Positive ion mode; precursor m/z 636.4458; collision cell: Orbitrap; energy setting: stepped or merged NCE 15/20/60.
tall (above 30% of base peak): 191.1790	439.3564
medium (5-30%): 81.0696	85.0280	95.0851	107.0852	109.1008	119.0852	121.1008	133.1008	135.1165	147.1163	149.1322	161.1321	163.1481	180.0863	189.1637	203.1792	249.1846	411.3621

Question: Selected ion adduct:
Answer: [M+NH4]+
Question: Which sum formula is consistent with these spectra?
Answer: C36H58O8
Question: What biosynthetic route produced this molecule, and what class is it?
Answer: Terpenoids / Triterpenoids / Oleanane triterpenoids
Question: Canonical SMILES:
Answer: C12CCC3(C)C(CC=C4C5CC(C)(C)CCC5(C(=O)OC5OC(CO)C(O)C(O)C5O)CCC43C)C1(C)CCC(O)C2(C)C
Question: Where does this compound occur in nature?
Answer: Panax japonicus, Hemsleya macrosperma, Hemsleya graciliflora, Hemsleya chinensis, among others
